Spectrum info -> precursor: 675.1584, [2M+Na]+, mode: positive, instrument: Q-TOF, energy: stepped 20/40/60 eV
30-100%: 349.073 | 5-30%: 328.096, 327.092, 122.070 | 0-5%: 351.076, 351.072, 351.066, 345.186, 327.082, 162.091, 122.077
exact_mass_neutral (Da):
326.0837
Parent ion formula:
C32H28N8NaO4S2+
Peak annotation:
122.070 C6H8N3+
m/z 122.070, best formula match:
C6H8N3+
What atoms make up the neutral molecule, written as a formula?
C16H14N4O2S
RDB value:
12
Functional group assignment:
aniline nitrogen; sulfonamide; benzene ring
Structural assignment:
O=S1(=O)c2cccc3cccc(c23)N1Cc1nc(C2CC2)n[nH]1
